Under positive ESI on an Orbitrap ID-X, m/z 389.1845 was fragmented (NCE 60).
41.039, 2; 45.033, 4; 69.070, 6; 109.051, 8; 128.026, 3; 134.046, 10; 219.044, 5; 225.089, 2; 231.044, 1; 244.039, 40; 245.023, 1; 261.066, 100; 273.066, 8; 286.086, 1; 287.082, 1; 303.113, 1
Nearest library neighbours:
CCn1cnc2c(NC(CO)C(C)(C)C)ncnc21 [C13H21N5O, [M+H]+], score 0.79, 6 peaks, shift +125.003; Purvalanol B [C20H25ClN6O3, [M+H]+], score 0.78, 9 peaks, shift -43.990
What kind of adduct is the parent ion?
[M+H]+
Chemical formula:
C19H25ClN6O
Interpreted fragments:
273.066 C12H10ClN6+; 261.066 C11H10ClN6+; 244.039 C11H7ClN5+
Can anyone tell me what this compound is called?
purvalanol A
SMILES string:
CC(C)C(CO)Nc1nc(Nc2cccc(Cl)c2)c2ncn(C(C)C)c2n1
